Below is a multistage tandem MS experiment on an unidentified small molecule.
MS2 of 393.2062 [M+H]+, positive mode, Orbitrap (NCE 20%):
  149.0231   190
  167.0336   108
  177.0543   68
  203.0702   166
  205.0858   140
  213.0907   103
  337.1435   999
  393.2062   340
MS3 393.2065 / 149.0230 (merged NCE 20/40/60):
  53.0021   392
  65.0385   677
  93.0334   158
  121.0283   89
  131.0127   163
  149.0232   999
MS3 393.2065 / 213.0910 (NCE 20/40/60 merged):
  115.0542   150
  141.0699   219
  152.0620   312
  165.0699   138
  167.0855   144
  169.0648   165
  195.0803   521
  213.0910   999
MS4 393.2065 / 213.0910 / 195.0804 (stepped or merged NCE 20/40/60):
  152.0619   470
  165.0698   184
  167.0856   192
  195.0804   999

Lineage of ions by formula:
C25H29O4+, minus C17H24O gives C8H5O3+
C25H29O4+, minus C11H16O2 gives C14H13O2+, minus H2O gives C14H11O+
- Neutral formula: C25H28O4
- Molecule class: Flavonoids
- Known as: Glabrol
- Deduced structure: CC(C)=CCc1cc(C2CC(=O)c3ccc(O)c(CC=C(C)C)c3O2)ccc1O
- Exam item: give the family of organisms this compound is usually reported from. Fabaceae
